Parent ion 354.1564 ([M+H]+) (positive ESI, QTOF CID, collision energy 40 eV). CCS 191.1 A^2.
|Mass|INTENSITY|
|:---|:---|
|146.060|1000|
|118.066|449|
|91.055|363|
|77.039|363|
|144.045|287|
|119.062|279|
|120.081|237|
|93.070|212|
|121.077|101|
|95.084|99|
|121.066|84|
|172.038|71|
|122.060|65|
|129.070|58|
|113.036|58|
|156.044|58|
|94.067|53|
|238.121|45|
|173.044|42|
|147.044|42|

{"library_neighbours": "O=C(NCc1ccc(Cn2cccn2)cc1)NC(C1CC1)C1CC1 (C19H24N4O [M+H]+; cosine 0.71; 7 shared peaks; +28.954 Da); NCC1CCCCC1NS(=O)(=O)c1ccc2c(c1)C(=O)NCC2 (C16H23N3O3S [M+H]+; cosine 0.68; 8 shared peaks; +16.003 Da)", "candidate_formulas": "C18H19N5O3 (+0.9 ppm), C15H25F2NO4S (+5.3 ppm), C12H23F4NO6 (+8.4 ppm); 54 CHNOPSFCl formulas within 10 ppm", "formula": "C18H19N5O3", "smiles": "C#CCCC1(CCC(=O)Nc2ccc(C3CC(=O)NC(=O)N3)cc2)N=N1"}
